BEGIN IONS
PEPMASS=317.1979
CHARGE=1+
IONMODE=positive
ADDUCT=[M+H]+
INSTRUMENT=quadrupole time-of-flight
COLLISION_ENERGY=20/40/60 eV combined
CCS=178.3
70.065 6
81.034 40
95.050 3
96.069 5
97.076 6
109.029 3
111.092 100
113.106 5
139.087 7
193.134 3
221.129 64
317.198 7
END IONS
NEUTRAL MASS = 316.1899
PRECURSOR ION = C17H25N4O2+
FRAGMENTS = 221.129 C12H17N2O2+, 139.087 C7H11N2O+, 113.106 C6H13N2+, 111.092 C6H11N2+, 97.076 C5H9N2+, 96.069 C5H8N2+, 81.034 C5H5O+, 70.065 C4H8N+
FORMULA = C17H24N4O2
RDBE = 8
GROUPS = amide; tertiary amine; piperazine; furan; pyrazole
SMILES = Cc1cc(C)n(Cc2ccc(C(=O)N3CCN(C)CC3C)o2)n1
